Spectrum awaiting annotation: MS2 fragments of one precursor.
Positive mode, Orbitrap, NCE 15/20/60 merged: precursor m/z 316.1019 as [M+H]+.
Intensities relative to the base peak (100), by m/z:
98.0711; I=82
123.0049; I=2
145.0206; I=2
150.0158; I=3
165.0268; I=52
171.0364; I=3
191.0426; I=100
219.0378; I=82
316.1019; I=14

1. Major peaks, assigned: 219.0378 C8H6F3N2O2+; 191.0426 C7H6F3N2O+; 98.0711 C4H8N3+
2. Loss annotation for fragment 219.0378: C4H7N3
3. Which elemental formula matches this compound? C12H12F3N5O2
4. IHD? 8
5. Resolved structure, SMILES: Cc1cc(NC(=O)C(C)n2nc(C(F)(F)F)ccc2=O)n[nH]1
